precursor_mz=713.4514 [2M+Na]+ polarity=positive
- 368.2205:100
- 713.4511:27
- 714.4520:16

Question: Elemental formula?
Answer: C21H31NO3
Question: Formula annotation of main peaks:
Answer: 368.2205 C21H31NNaO3+
Question: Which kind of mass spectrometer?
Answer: Bruker timsTOF Pro 2
Question: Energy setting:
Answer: 20 eV
Question: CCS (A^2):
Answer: 275.5
